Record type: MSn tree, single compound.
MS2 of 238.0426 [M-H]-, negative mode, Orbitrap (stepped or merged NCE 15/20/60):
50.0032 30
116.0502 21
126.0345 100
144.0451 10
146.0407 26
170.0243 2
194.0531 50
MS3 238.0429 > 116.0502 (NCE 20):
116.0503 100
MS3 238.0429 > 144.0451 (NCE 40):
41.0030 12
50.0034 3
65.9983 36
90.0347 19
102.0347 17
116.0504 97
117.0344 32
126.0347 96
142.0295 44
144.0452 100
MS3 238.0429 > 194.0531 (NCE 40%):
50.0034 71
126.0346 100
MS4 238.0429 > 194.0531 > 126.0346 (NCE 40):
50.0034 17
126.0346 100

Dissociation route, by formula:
C10H6F2N3O2- -(CO2)-> C9H6F2N3-
Formula	C10H7F2N3O2
Smiles	O=C(O)c1nnn(-c2ccccc2)c1C(F)F
